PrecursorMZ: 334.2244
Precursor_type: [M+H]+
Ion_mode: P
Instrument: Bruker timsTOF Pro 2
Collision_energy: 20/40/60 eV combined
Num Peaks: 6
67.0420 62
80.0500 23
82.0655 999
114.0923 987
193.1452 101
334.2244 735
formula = C17H27N5O2
smiles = COC1CC(C(=O)N2CCCN(c3ccc(C)nn3)CC2)N(C)C1
